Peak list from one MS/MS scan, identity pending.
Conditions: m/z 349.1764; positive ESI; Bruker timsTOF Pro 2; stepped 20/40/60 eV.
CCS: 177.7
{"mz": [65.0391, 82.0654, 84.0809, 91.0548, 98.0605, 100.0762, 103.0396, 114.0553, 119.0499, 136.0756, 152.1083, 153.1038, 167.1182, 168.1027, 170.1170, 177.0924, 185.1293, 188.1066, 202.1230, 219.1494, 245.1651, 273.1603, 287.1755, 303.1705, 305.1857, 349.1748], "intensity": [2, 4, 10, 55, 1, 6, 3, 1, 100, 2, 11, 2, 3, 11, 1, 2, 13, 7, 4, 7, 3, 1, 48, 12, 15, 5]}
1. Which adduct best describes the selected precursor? [M+H]+
2. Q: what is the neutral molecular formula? C18H24N2O5
3. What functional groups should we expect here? carboxylic acid, amide, methoxy, benzene ring, piperidine
4. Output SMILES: COC(C)(C(=O)O)C(=O)N1CCC(NC(=O)c2cccc(C)c2)CC1
5. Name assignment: 2-methoxy-2-methyl-3-[4-(3-methylbenzamido)piperidin-1-yl]-3-oxopropanoic acid
